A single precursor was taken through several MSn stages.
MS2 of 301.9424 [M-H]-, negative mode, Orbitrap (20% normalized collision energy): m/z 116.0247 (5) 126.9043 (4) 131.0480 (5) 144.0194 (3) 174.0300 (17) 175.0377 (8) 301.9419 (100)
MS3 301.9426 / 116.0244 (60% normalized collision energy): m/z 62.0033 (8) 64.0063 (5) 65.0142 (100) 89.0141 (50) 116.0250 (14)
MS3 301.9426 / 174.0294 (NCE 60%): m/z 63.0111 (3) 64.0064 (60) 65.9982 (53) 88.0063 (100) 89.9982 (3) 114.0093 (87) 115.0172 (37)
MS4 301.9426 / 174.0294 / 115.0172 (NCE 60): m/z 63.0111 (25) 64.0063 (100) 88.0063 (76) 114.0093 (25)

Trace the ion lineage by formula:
C8H5IN3O2-, minus C2H3IO2 gives C6H2N3-
formula: C8H6IN3O2
smiles: O=C(OC)c1cnc2n[nH]c(I)c2c1
name: METHYL 3-IODO-1H-PYRAZOLO[3,4-B]PYRIDINE-5-CARBOXYLATE
